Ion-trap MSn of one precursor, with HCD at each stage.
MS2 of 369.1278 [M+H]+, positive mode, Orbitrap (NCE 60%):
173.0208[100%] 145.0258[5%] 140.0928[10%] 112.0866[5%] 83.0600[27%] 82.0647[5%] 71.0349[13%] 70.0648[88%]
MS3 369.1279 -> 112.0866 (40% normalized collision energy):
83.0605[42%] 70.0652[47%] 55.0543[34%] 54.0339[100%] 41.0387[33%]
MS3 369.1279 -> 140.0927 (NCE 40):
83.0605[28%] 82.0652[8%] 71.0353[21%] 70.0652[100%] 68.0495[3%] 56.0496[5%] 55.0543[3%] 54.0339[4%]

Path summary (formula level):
C15H16F3N6O2+ -(C10H6F3NO2)-> C5H10N5+
FORMULA: C15H15F3N6O2
SMILES: C1(c2nn[nH]n2)CCCN1C(=O)CNC(=O)c1ccc(C(F)(F)F)cc1
